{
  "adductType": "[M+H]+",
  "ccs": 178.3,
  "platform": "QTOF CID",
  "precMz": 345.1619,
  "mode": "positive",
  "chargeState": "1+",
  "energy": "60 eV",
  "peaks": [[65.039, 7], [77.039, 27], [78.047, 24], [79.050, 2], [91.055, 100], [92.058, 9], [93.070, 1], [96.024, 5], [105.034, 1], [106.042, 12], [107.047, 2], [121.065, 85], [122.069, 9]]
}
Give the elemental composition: C19H21FN2O3. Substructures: amide, methoxy, benzene ring, pyridine, aryl fluoride. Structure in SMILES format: COc1cccc(CN(CC2CCCO2)C(=O)c2ccc(F)cn2)c1.
